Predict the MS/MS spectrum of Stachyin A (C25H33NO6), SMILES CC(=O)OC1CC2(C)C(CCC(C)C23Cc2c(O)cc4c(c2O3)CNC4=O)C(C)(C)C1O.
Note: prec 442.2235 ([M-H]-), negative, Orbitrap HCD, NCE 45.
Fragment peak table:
BEGIN PEAKS
* 59.0136 [9%] (C2H3O2-)
* 135.0314 [8%]
* 163.0274 [11%] (C8H5NO3-)
* 176.0349 [25%] (C9H6NO3-)
* 177.0430 [95%] (C9H7NO3-)
* 209.0318 [8%]
* 356.2213 [27%] (C22H30NO3-)
* 364.1900 [7%] (C23H26NO3-)
* 382.2006 [100%] (C23H28NO4-)
* 400.2112 [79%] (C23H30NO5-)
* 442.2231 [10%] (C25H32NO6-)
END PEAKS
